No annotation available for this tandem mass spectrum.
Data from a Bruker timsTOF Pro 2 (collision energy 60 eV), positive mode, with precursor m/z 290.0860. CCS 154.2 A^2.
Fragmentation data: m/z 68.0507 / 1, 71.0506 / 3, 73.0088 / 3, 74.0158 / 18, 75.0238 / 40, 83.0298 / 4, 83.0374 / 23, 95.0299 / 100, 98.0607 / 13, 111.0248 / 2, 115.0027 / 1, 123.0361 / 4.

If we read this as [M+H]+, the neutral should be 290.0860 - 1.0073 = 289.0787 Da.
Taking C12H16FNO4S from the 38 candidates at 10 ppm (+1.1 ppm error, RDBE 5).
Fragment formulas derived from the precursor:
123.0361 C3H9NO2S+, loss of C9H8FO2
98.0607 C5H8NO+, loss of C7H9FO3S
95.0299 C6H4F+, loss of C6H13NO4S
83.0374 C4H5NO+, loss of C8H12FO3S
Each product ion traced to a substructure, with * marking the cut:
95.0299 *c1ccccc1F
Verdict: COC1CN(S(=O)(=O)c2ccccc2F)CC1OC (formula C12H16FNO4S).
